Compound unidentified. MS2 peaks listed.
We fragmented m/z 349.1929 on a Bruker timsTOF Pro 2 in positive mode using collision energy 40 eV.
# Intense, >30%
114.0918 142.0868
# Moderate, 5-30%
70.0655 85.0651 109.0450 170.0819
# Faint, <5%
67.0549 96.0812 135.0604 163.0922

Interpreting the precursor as [M+H]+ gives M = 349.1929 - 1.0073, i.e. 348.1856 Da.
My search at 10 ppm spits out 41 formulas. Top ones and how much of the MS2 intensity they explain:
C12H25FN8OS 0.0 ppm, 100%
C16H26F2N2O4 -1.3 ppm, 97%
C19H25FN2O3 +2.0 ppm, 100%
C16H29FN2O3S -7.7 ppm, 97%
Candidate C19H25FN2O3 preferred (+2.0 ppm, RDBE 8); candidates such as C12H25FN8OS achieve the same coverage only with more heteroatom kinds.
Peak-by-peak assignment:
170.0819 C8H12NO3+, loss of C11H14FN
163.0922 C11H12F+, loss of C8H14N2O3
142.0868 C7H12NO2+, loss of C12H14FNO
114.0918 C6H12NO+, loss of C13H14FNO2
109.0450 C7H6F+, loss of C12H20N2O3; fluorobenzyl
85.0651 C5H9O+, loss of C14H17FN2O2
70.0655 C4H8N+, loss of C15H18FNO3
Assigned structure O=C(CN1CCCCC(O)C1=O)NCC1(Cc2ccc(F)cc2)CC1; molecular formula C19H25FN2O3.
